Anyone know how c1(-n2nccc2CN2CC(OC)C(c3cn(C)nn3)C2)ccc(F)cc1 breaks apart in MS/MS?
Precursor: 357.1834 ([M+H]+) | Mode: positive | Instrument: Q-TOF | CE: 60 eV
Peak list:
101.0390 11
121.0455 12
128.0502 13
135.0482 29
146.0408 5
148.0562 100
174.0594 7
175.0669 10
Ion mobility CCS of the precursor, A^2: 179.6
